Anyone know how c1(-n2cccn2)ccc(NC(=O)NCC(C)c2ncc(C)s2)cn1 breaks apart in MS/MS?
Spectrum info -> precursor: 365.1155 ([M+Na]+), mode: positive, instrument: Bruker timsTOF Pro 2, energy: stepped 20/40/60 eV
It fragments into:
**Abundant [above 30% of base peak]** 209.043 [C9H6N4NaO+]
**Less abundant [5-30%]** 124.036, 144.077, 179.060, 179.065, 189.093, 210.052 [C9H7N4NaO+], 282.128, 365.114 [C16H18N6NaOS+]
**Low abundance [below 5%]** 158.049, 264.111
CCS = 194.9
